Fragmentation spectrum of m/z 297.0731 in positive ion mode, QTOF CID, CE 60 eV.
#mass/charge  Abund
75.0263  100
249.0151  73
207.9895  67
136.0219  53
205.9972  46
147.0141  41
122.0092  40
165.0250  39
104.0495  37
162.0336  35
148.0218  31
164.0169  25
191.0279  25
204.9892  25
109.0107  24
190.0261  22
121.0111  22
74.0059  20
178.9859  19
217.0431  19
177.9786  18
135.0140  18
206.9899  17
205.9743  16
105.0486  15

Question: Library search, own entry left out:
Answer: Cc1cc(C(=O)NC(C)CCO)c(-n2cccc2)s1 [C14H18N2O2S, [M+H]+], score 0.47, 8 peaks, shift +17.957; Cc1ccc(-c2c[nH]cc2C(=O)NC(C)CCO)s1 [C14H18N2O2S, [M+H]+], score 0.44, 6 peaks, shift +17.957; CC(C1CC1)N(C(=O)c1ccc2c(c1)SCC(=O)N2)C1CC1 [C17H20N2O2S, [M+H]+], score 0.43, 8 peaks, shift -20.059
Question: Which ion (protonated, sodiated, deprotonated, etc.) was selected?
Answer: [M+H]+
Question: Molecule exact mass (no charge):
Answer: 296.0653
Question: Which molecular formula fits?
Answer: C13H16N2O2S2
Question: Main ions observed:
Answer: 249.0151 C11H9N2OS2+, 207.9895 C9H6NOS2+, 205.9972 C9H6N2S2+, 204.9892 C9H5N2S2+, 191.0279 C9H7N2OS+
Question: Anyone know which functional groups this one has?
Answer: methoxy, thioether, thiophene, pyrimidine
Question: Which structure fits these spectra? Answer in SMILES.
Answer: O=c1c2c3c(sc2nc(SC)n1CCOC)CCC3
Question: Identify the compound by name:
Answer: 11-(2-methoxyethyl)-10-(methylsulfanyl)-7-thia-9,11-diazatricyclo[6.4.0.0,2,6]dodeca-1(8),2(6),9-trien-12-one
